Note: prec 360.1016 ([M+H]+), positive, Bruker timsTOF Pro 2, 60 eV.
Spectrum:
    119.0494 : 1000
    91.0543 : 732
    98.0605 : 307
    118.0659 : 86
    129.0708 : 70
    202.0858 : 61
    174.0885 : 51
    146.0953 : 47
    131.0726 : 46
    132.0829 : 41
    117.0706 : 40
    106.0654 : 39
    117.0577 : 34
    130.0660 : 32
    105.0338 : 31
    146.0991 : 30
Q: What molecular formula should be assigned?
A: C17H17N3O4S
Q: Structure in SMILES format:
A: O=C(NCc1nc(C(=O)O)cs1)c1cccc(CN2CCCC2=O)c1
